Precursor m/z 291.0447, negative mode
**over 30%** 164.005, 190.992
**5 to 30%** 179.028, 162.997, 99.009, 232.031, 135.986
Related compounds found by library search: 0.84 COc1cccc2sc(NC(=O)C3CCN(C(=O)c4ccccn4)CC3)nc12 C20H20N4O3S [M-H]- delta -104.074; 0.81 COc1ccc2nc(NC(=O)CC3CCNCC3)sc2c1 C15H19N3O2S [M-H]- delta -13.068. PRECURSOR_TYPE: [M-H]-. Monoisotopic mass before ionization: 292.0518. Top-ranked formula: C13H12N2O4S. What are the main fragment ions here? 232.031 C11H8N2O2S-, 190.992 C8H3N2O2S-, 179.028 C8H7N2OS-, 164.005 C7H4N2OS-, 162.997 C7H3N2OS-, 99.009 C4H3O3-. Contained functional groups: carboxylic acid; lactam; methoxy; benzene ring; thiazole. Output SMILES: COc1ccc2nc(N3CC(C(=O)O)CC3=O)sc2c1. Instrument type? Bruker timsTOF Pro 2. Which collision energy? 40 eV. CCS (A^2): 172.7.
